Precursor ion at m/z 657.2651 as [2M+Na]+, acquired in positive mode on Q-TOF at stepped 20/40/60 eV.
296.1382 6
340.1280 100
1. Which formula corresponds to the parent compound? C16H19N3O4
